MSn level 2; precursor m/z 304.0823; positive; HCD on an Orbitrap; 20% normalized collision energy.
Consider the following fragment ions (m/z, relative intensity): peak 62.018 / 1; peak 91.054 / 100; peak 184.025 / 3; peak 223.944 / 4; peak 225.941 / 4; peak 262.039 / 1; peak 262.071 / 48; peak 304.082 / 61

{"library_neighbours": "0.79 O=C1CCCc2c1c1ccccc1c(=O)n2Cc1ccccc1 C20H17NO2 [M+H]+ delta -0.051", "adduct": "[M+H]+", "neutral_mass": "303.0752", "formula": "C16H17NOS2", "fragments": "262.071 C14H16NS2+; 91.054 C7H7+", "smiles": "CSc1cc(C)n(Cc2ccccc2)c(=S)c1C(C)=O"}
